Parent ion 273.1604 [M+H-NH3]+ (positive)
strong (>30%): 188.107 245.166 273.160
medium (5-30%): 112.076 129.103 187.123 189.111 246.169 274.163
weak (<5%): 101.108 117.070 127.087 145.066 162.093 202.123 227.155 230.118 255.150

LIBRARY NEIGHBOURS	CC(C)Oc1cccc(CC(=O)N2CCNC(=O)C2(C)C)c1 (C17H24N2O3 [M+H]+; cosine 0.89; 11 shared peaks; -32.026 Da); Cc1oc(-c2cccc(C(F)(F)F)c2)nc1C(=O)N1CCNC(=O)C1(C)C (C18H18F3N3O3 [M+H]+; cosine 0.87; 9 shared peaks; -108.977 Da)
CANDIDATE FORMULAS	C16H23N3O2 (+2.2 ppm), C15H28ClNO2 (-4.1 ppm), C11H24ClN7 (+5.2 ppm), C9H20FN9O (+7.6 ppm); 9 CHNOPSFCl formulas within 10 ppm
FORMULA	C16H23N3O2
FRAGMENTS	245.166 C15H21N2O+, 188.107 C12H14NO+, 187.123 C12H15N2+, 129.103 C6H13N2O+, 112.076 C6H10NO+
RDBE	7
NAME	4-(4-amino-4-phenylbutanoyl)-3,3-dimethylpiperazin-2-one
SMILES	CC1(C)C(=O)NCCN1C(=O)CCC(N)c1ccccc1
INSTRUMENT	Bruker timsTOF Pro 2
COLLISION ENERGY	20 eV
CCS	165.0
